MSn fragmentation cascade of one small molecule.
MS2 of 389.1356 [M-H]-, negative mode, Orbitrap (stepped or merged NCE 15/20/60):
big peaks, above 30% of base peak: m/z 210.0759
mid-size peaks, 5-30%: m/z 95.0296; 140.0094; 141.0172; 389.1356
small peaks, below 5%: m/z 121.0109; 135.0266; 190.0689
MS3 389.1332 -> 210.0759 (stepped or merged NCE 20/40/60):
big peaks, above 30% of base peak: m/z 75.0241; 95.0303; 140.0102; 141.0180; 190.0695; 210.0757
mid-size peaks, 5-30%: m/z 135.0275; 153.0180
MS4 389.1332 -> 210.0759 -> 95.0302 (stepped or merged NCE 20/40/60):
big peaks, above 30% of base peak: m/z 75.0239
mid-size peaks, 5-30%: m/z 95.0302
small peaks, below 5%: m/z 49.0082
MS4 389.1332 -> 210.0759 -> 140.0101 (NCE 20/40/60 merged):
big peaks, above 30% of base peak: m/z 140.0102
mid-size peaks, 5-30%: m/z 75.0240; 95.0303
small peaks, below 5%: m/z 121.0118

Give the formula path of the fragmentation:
C20H22FN2O3S- -(C9H9NO3)-> C11H13FNS- -(C5H9NS)-> C6H4F-
C20H22FN2O3S- -(C9H9NO3)-> C11H13FNS- -(C4H8N)-> C7H5FS-
What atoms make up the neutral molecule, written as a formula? C20H23FN2O3S. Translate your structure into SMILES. COc1ccc(NC(=O)N2CCSC(c3ccccc3F)CC2)cc1OC.
